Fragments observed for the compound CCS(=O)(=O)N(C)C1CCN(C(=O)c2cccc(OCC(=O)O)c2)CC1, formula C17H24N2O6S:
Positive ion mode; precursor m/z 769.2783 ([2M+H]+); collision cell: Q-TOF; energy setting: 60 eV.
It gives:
(165.0544 12) "C9H9O3+"
(179.0345 100) "C9H7O4+"
(262.1076 40) "C14H16NO4+"
Collision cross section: 264.6
